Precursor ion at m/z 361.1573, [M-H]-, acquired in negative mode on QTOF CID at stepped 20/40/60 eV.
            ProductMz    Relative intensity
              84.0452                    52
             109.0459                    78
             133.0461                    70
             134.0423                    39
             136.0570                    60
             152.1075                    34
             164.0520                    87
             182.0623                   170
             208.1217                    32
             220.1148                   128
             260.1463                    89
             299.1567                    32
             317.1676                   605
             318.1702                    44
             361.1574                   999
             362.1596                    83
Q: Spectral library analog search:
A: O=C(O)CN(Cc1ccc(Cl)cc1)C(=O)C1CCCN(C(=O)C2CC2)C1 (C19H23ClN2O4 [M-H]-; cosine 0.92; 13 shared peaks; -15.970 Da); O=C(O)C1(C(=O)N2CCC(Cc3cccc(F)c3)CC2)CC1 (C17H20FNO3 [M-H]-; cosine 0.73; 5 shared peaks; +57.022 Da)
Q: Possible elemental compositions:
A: C19H23FN2O4 (+1.1 ppm), C14H26F4N2O2S (-1.5 ppm), C15H22N8OS (+2.3 ppm), C18H26F3O2P (+6.4 ppm); 73 CHNOPSFCl formulas within 10 ppm
Q: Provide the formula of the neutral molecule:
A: C19H23FN2O4
Q: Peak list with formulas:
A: 317.1676 C18H22FN2O2-; 220.1148 C13H15FNO-; 182.0623 C9H9FNO2-; 164.0520 C9H7FNO-; 109.0459 C7H6F-
Q: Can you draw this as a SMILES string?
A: C1CCN(C(=O)C2CC2)CC1C(=O)N(CC(=O)O)Cc1ccc(F)cc1
